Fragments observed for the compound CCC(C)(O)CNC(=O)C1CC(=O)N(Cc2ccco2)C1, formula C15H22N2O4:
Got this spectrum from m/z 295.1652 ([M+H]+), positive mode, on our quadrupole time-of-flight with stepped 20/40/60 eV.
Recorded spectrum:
277.158|8 (C15H21N2O3+), 227.141|19 (C11H19N2O3+), 209.129|27 (C11H17N2O2+), 180.103|7 (C10H14NO2+), 168.105|2 (C9H14NO2+), 153.068|3, 141.068|10 (C6H9N2O2+), 112.039|13 (C5H6NO2+), 81.034|100 (C5H5O+)
